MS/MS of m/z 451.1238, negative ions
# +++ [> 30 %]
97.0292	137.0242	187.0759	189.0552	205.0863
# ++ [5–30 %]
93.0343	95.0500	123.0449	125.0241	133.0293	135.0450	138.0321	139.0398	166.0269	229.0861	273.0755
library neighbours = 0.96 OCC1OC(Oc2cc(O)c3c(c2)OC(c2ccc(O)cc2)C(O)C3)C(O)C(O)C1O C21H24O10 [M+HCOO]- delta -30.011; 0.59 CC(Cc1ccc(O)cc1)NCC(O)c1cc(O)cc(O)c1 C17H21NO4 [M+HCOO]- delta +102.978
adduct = [M+HCOO]-
candidate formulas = C20H22O9 (-1.9 ppm), C17H22F3N2O4P (-3.3 ppm), C22H16F2N4O2 (+3.6 ppm); 94 CHNOPSFCl formulas within 5 ppm
formula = C20H22O9
fragments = 205.0863 C12H13O3-, 189.0552 C11H9O3-, 187.0759 C12H11O2-, 137.0242 C7H5O3-, 97.0292 C5H5O2-
groups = phenol; alcohol; benzene ring
smiles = OCC1OC(Oc2cc(O)c3c(c2)OC(c2ccc(O)cc2)C(O)C3)C(O)C1O
instrument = Orbitrap ID-X
collision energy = 60% (normalized)
